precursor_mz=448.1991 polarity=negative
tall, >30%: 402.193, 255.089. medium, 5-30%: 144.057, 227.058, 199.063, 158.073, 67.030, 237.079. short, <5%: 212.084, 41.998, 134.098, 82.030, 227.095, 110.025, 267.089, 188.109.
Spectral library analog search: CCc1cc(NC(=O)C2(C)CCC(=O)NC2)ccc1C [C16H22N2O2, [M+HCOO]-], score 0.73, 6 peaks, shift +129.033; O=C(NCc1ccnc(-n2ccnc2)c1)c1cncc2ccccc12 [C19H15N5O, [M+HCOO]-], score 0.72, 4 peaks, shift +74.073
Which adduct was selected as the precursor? [M+HCOO]-
Candidate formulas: C23H25N5O2 (+0.2 ppm), C19H30FNO7 (+0.7 ppm), C12H30FN7O5S (-1.0 ppm), C16H35Cl2N3O4 (+1.1 ppm); 41 CHNOPSFCl formulas within 5 ppm
Determine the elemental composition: C23H25N5O2
Functional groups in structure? amide, lactam, benzene ring, pyridine, imidazole
Proposed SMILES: Cc1cc(C)c(N2CC(C(=O)NCc3ccnc(-n4ccnc4)c3)CC2=O)c(C)c1
MS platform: Orbitrap ID-X
Which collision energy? merged NCE 15/20/60
